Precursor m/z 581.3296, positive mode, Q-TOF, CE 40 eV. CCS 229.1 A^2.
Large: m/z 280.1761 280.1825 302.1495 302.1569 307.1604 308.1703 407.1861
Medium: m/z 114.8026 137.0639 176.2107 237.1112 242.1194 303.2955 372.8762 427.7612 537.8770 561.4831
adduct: [2M+Na]+
formula: C13H21N5O2
fragments: 237.1112 C12H14N4Na+
rdbe: 6
smiles: COCC(N)C(=O)NC1CCCN(c2cccnn2)C1
